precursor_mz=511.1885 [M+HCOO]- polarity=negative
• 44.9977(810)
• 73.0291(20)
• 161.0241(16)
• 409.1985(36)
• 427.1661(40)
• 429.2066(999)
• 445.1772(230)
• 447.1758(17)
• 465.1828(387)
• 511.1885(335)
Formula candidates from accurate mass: C20H33Cl2FN4O3 (-2.3 ppm), C27H28F2N2OS (+2.7 ppm), C19H24F6N6O (-2.7 ppm), C25H32ClFO5 (-4.1 ppm); 121 CHNOPSFCl formulas within 5 ppm. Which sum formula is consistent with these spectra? C25H32ClFO5. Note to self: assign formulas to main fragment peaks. 465.1828 C25H31ClFO5-, 445.1772 C25H30ClO5-, 429.2066 C25H30FO5-, 427.1661 C25H28ClO4-, 44.9977 CHO2-. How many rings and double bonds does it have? 9. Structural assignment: CCC(=O)OC1(C(=O)CCl)C(C)CC2C3CCC4=CC(=O)C=CC4(C)C3(F)C(O)CC21C. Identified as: Clobetasol propionate. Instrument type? Orbitrap ID-X. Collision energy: NCE 20%.
